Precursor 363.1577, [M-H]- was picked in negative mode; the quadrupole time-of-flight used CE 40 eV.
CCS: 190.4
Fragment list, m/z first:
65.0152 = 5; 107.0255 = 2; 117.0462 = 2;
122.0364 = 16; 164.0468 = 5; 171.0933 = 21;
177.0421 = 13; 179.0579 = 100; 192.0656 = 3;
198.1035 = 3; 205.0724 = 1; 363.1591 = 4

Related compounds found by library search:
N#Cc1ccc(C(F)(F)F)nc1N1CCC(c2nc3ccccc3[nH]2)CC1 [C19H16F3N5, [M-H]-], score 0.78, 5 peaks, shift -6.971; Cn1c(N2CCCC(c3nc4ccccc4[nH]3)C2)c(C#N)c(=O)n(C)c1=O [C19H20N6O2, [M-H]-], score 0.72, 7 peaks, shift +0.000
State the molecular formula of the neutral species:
C19H20N6O2
Assign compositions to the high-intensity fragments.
179.0579 C7H7N4O2-, 177.0421 C7H5N4O2-, 171.0933 C11H11N2-, 164.0468 C7H6N3O2-, 122.0364 C5H4N3O-
Tentative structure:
Cn1c(N2CCC(c3nc4ccccc4[nH]3)CC2)c(C#N)c(=O)n(C)c1=O
